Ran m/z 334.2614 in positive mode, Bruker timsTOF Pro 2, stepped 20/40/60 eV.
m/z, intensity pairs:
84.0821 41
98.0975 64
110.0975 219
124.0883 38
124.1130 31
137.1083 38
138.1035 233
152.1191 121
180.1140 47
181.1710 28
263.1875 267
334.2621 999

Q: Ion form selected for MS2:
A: [M+H]+
Q: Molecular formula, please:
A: C18H31N5O
Q: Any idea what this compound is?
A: 2-[4-(pyrrolidin-1-yl)piperidin-1-yl]-N-(1,3,5-trimethyl-1H-pyrazol-4-yl)propanamide
Q: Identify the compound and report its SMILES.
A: Cc1nn(C)c(C)c1NC(=O)C(C)N1CCC(N2CCCC2)CC1
